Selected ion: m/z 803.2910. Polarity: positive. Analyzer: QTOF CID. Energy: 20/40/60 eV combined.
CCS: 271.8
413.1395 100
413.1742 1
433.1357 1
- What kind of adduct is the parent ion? [2M+Na]+
- Assigned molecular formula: C19H20F2N4O3
